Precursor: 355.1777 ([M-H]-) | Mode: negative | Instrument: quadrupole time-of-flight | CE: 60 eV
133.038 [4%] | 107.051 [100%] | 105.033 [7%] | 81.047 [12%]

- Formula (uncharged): C19H24N4O3
- Structure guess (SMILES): Cc1ccc(OCC(=O)NCC2CC(=O)N(C)C2c2cnn(C)c2)cc1
